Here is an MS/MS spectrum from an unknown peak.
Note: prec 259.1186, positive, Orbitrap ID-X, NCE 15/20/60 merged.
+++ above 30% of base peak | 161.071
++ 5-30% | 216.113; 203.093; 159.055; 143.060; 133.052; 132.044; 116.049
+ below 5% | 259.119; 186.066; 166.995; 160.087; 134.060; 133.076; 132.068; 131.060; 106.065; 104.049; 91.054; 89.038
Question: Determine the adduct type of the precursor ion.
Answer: [M+H]+
Question: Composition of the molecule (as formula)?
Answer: C13H14N4O2
Question: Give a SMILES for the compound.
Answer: CCc1nc(CNc2cccc3c2C(=O)NC3)no1
